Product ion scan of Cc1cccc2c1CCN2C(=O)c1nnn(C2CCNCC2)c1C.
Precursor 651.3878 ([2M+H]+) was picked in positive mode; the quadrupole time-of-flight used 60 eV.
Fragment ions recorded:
Product m/z|Height
80.050|12
82.066|40
84.081|51
108.082|8
134.097|11
136.076|12
146.098|9
165.105|8
170.098|35
172.112|25
174.092|8
186.115|16
187.122|100
189.139|20
198.091|21
201.100|9
201.137|9
215.118|97
243.124|37
270.197|9
